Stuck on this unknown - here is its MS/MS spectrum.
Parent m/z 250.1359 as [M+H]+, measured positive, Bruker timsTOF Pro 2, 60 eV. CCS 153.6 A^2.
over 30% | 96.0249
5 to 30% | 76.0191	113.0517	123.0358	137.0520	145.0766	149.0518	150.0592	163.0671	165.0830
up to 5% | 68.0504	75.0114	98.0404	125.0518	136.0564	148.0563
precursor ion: C13H17FN3O+
formula: C13H16FN3O
groups: amide, pyridine, pyrrolidine, aryl fluoride
smiles: N1(c2ncccc2F)CCCC1C(=O)NC1CC1
